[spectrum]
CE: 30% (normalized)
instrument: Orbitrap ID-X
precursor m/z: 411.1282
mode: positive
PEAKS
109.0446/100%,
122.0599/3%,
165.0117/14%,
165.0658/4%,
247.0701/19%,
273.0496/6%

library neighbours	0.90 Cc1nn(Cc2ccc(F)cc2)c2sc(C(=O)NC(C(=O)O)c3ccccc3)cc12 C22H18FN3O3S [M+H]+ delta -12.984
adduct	[M+H]+
formula	C21H19FN4O2S
diagnostic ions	109.0446 = fluorobenzyl
smiles	Cc1nn(Cc2ccc(F)cc2)c2sc(C(=O)NCCc3ccc(=O)[nH]c3)cc12
